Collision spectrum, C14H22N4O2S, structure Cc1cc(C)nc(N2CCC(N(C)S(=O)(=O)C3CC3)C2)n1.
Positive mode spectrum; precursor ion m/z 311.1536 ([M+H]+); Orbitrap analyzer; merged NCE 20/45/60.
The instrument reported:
strong (>30%): 311.1534 [C14H23N4O2S+] 176.1181 [C10H14N3+]
medium (5-30%): 137.0945 [C7H11N3+] 136.0868 [C7H10N3+] 161.0947 [C9H11N3+] 108.0680 [C6H8N2+] 125.0708 162.1025 [C9H12N3+] 70.0650 [C4H8N+] 174.1025 [C10H12N3+]
weak (<5%): 150.1024 [C8H12N3+] 148.0868 [C8H10N3+] 109.0759 [C6H9N2+] 159.0916 [C10H11N2+] 147.0915 [C9H11N2+]
